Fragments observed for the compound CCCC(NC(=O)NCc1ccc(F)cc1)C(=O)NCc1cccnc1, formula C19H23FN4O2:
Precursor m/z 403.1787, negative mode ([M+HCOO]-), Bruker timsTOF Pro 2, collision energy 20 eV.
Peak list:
206.1300|100
232.1093|4
357.1728|75
